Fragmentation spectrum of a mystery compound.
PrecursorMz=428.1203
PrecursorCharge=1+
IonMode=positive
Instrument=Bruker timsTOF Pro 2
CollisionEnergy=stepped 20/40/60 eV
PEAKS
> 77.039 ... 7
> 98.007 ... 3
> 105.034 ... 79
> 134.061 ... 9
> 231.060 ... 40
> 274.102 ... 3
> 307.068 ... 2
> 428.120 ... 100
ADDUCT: [M+H]+
FORMULA: C22H22ClN3O2S
SMILES: O=C(NCc1nc(CN2CCOC(c3cccc(Cl)c3)C2)cs1)c1ccccc1
NAME: N-[(4-{[2-(3-chlorophenyl)morpholin-4-yl]methyl}-1,3-thiazol-2-yl)methyl]benzamide
